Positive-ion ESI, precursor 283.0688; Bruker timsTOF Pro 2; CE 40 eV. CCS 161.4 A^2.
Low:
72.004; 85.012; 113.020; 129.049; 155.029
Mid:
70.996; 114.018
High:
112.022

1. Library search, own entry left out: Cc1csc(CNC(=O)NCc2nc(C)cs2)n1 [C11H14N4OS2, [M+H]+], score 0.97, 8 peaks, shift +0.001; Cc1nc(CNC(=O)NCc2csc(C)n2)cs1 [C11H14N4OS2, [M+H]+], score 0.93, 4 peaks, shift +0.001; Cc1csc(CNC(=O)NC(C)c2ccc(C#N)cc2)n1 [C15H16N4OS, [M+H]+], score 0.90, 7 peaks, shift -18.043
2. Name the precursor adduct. [M+H]+
3. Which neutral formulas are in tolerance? C11H14N4OS2 (+2.2 ppm), C16H8F2N2O (+3.7 ppm), C10H19ClN2OS2 (-4.3 ppm), C12H14ClF3O2 (-6.8 ppm), C13H15ClN2OS (+7.7 ppm); 45 CHNOPSFCl formulas within 10 ppm
4. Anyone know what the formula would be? C11H14N4OS2
5. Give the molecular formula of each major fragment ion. 129.049 C5H9N2S+; 112.022 C5H6NS+
6. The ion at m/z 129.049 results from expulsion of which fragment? C6H6N2OS
7. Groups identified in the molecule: urea; thiazole
8. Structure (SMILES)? n1c(CNC(=O)NCc2nc(C)cs2)csc1C
